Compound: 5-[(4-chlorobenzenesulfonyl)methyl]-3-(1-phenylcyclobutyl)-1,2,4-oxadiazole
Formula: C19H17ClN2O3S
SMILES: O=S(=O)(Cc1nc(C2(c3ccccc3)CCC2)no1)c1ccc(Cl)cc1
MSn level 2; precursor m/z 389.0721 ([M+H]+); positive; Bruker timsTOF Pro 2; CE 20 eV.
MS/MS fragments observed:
131.086:100[C10H11+] 156.082:60 103.055:11[C8H7+] 173.108:8[C11H13N2+] 389.073:8[C19H18ClN2O3S+] 91.055:5[C7H7+] 361.041:5[C17H14ClN2O3S+] 129.071:4[C10H9+] 174.092:4 145.077:2 214.111:2[C13H14N2O+]
